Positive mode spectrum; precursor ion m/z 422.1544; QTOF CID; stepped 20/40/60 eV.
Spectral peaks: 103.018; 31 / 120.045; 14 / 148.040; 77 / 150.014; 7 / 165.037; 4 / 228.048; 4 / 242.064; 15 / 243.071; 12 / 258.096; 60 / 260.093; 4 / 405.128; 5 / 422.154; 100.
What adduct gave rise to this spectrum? [M+H]+. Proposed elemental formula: C23H23N3O3S. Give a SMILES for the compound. C(=O)(c1ccc(C(N)=O)cc1)N1CCCC(c2nc(-c3ccccc3OC)cs2)C1.
